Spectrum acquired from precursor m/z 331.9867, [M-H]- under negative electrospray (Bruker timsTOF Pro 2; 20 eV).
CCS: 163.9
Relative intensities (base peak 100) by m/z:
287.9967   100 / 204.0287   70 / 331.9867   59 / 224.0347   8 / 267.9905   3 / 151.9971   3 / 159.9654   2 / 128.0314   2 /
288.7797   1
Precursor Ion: C12H8F2NO4S2-
Formula: C12H9F2NO4S2
Groups: carboxylic acid, aniline nitrogen, sulfonamide, benzene ring, thiophene, aryl fluoride
Smiles: Cc1cc(S(=O)(=O)Nc2c(F)cccc2F)sc1C(=O)O
